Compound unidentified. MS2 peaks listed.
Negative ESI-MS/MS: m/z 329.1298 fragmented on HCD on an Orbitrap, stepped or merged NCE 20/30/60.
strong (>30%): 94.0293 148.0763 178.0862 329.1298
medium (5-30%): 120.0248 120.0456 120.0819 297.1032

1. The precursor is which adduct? [M-H]-
2. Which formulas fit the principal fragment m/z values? 297.1032 C17H14FN2O2-; 178.0862 C10H12NO2-; 148.0763 C9H10NO-; 120.0819 C8H10N-; 120.0456 C7H6NO-; 94.0293 C5H4NO-
3. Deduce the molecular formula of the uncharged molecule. C18H19FN2O3
4. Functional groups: amide; methoxy; benzene ring; pyridine; aryl fluoride
5. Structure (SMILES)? c1(OC)cc(=O)n2c(c1C(=O)NCc1ccc(F)cc1)CCCC2
